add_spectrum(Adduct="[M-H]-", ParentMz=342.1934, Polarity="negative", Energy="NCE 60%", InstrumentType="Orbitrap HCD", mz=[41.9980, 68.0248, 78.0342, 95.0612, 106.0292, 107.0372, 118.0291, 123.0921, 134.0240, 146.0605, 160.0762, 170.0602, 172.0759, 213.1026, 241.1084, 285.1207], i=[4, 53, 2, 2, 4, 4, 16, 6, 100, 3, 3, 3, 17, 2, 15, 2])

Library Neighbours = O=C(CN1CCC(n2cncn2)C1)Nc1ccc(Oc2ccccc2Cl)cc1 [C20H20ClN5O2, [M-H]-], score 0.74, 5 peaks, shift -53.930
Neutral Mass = 343.2008
Formula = C18H25N5O2
Fragments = 241.1084 C13H13N4O-, 123.0921 C7H11N2-, 118.0291 C7H4NO-, 106.0292 C6H4NO-, 68.0248 C2H2N3-
Groups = urea, benzene ring, piperidine
Smiles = CCCCOc1ccc(NC(=O)N2CCC(n3ccnn3)CC2)cc1
